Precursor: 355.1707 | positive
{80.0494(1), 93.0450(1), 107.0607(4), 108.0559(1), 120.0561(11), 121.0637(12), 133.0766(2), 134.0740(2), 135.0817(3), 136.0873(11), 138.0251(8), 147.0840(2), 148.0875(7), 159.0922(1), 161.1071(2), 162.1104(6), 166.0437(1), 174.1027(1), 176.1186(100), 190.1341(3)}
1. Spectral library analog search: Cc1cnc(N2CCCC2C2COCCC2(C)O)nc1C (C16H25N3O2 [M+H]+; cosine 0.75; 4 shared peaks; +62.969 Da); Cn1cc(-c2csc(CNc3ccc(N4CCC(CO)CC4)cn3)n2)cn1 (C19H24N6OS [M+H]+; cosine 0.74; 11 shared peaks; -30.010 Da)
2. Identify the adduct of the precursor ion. [M+H]+
3. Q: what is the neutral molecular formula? C18H22N6S
4. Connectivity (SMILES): Cn1cc(-c2csc(CNc3ccc(N4CCCCC4)cn3)n2)cn1
5. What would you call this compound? N-{[4-(1-methyl-1H-pyrazol-4-yl)-1,3-thiazol-2-yl]methyl}-5-(piperidin-1-yl)pyridin-2-amine
6. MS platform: Bruker timsTOF Pro 2
7. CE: 60 eV
8. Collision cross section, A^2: 189.0
